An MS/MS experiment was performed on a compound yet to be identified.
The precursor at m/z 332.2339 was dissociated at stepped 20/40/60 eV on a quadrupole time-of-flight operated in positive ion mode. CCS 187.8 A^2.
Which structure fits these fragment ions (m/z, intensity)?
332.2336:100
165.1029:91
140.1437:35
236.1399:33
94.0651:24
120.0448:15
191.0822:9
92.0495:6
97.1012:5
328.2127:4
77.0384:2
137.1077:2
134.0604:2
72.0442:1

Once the [M+H]+ adduct is accounted for, M = 332.2339 - 1.0073 = 331.2266 Da.
Only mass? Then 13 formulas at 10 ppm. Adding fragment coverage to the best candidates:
C12H29N9S -0.1 ppm, 37%
C19H29N3O2 +2.0 ppm, 98%
C14H30ClN7 +4.5 ppm, 69%
C12H26FN9O +6.6 ppm, 73%
C14H27F2N7 -9.0 ppm, 33%
C19H29N3O2 is favoured by the fragmentation data (+2.0 ppm; RDBE 7).
My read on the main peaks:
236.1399 C12H18N3O2+, loss of C7H12
191.0822 C10H11N2O2+, loss of C9H19N
165.1029 C9H13N2O+, loss of C10H17NO
140.1437 C9H18N+, loss of C10H12N2O2
120.0448 C7H6NO+, loss of C12H24N2O
94.0651 C6H8N+, loss of C13H22N2O2
92.0495 C6H6N+, loss of C13H24N2O2
On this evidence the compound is N-ethyl-3-{2-[methyl(4-methylcyclohexyl)amino]acetamido}benzamide (C19H29N3O2), SMILES CCNC(=O)c1cccc(NC(=O)CN(C)C2CCC(C)CC2)c1.
